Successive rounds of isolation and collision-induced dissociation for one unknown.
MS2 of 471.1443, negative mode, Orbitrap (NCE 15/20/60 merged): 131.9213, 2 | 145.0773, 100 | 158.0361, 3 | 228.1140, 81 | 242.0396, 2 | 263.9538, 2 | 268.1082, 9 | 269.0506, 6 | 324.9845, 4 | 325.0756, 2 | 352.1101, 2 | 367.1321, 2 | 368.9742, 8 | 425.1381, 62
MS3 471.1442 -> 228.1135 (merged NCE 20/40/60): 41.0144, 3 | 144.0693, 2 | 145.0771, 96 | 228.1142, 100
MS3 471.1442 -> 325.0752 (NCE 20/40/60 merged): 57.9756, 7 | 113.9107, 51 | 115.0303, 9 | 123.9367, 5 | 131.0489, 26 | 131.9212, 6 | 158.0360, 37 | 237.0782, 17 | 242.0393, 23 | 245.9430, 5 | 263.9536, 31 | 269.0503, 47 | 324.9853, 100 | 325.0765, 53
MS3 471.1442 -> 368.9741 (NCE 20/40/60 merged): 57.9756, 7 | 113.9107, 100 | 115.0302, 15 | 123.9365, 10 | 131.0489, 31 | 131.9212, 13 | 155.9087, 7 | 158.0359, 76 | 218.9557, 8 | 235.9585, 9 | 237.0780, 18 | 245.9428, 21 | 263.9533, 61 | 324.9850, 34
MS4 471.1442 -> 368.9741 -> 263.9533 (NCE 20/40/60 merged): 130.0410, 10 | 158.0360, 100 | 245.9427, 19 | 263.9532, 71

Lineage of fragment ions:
C23H24ClN4O5- -(C10H10ClNO4)-> C13H14N3O-
1. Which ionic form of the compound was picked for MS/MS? [M+HCOO]-
2. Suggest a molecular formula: C22H23ClN4O3
3. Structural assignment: COc1ccc(NC(=O)Cn2c(Nc3cc(C)cc(C)c3)nc(C)cc2=O)cc1Cl
